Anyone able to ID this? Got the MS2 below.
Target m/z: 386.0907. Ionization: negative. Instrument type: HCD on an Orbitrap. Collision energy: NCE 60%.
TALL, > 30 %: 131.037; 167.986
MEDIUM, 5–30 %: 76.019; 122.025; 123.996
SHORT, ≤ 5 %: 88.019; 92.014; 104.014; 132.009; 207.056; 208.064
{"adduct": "[M-H]-", "formula": "C19H18ClN3O4", "groups": "amide; phenol; methoxy; benzene ring; pyrazole; aryl chloride", "name": "5-(5-chloro-2,4-dihydroxyphenyl)-N-ethyl-4-(4-methoxyphenyl)-1H-pyrazole-3-carboxamide", "smiles": "CCNC(=O)c1[nH]nc(-c2cc(Cl)c(O)cc2O)c1-c1ccc(OC)cc1"}
